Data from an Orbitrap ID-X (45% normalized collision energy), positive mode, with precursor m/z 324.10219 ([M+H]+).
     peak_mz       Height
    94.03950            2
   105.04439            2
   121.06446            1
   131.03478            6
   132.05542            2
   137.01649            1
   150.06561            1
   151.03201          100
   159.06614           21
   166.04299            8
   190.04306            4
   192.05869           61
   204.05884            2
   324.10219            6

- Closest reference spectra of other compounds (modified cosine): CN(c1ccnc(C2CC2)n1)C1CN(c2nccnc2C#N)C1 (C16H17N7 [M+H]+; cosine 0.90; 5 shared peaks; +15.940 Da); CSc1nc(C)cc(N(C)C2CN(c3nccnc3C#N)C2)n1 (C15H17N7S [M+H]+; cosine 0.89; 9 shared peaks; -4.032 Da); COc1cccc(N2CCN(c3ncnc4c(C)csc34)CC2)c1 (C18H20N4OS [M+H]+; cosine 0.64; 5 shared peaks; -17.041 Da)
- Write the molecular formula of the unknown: C15H13N7S
- Fragment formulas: 192.05869 C9H10N3S+, 190.04306 C9H8N3S+, 166.04299 C7H8N3S+, 159.06614 C8H7N4+, 131.03478 C6H3N4+
- What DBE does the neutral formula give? 13
- What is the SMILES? CN(c1ncnc2ccsc12)C1CN(c2nccnc2C#N)C1
